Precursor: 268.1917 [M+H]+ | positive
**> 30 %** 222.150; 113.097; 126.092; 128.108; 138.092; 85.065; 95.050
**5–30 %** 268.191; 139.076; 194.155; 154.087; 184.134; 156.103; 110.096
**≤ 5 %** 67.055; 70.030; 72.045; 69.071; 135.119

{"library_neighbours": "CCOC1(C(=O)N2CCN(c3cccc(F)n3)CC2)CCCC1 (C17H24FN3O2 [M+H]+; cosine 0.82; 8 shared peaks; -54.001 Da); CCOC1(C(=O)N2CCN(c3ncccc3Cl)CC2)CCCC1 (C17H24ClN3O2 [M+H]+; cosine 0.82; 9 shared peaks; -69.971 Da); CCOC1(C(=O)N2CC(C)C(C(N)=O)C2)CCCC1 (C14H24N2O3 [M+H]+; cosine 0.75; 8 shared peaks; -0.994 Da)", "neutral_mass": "267.1834", "formula": "C15H25NO3", "name": "8-(1-ethoxycyclopentanecarbonyl)-5-oxa-8-azaspiro[2.6]nonane", "smiles": "CCOC1(C(=O)N2CCOCC3(CC3)C2)CCCC1", "instrument": "Bruker timsTOF Pro 2", "collision_energy": "20 eV"}
